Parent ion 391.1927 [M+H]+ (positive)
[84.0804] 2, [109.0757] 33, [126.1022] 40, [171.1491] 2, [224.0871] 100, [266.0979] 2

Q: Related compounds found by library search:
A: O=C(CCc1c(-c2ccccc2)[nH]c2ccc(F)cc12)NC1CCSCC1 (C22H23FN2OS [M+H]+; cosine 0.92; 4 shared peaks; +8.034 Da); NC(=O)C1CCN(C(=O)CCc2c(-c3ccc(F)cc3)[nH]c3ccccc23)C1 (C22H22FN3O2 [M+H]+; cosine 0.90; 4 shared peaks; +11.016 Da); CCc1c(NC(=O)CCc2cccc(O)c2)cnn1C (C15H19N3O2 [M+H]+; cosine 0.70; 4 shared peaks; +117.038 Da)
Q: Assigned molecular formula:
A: C23H23FN4O
Q: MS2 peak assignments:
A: 224.0871 C15H11FN+, 126.1022 C6H12N3+, 109.0757 C6H9N2+
Q: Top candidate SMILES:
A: Cn1cc(CCNC(=O)CCc2c(-c3ccccc3)[nH]c3ccc(F)cc23)cn1
Q: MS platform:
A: Orbitrap ID-X
Q: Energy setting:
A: NCE 30
